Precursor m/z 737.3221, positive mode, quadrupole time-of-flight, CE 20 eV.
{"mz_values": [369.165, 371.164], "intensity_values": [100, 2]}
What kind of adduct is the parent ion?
[2M+H]+
Which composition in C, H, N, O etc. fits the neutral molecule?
C18H25FN2O3S
Double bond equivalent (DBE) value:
7
